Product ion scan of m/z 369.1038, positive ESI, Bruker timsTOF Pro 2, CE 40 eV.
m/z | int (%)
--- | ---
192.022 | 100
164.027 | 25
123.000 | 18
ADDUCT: [M+H]+
FORMULA: C17H21ClN2O3S
SMILES: CCCN(C(=O)c1c(Cl)c2ccccc2n1C)C1CCS(=O)(=O)C1
